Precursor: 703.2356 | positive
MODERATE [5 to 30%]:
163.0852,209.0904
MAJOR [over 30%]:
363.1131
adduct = [2M+Na]+
formula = C16H18F2N2O4
name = (2S,5S)-1-[2-(2,3-difluorophenyl)acetyl]-5-(methylcarbamoyl)piperidine-2-carboxylic acid
smiles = CNC(=O)C1CCC(C(=O)O)N(C(=O)Cc2cccc(F)c2F)C1
instrument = Bruker timsTOF Pro 2
collision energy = 20/40/60 eV combined
ccs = 225.7
